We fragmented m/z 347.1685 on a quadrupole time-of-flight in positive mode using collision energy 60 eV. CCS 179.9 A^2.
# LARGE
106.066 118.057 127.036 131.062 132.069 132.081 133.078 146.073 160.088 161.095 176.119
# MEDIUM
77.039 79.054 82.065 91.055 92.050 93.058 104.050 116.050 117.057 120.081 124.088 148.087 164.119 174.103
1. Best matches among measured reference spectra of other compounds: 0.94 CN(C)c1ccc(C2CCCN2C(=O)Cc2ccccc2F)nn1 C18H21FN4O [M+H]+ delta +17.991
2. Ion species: [M+H]+
3. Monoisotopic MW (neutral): 346.1605
4. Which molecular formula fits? C18H20F2N4O
5. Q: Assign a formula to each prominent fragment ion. 174.103 C10H12N3+, 132.069 C8H8N2+, 127.036 C7H5F2+, 91.055 C7H7+, 77.039 C6H5+
6. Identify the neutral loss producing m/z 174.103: C8H9F2NO
7. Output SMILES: CN(C)c1ccc(C2CCCN2C(=O)Cc2ccc(F)cc2F)nn1
8. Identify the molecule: 2-(2,4-difluorophenyl)-1-{2-[6-(dimethylamino)pyridazin-3-yl]pyrrolidin-1-yl}ethan-1-one
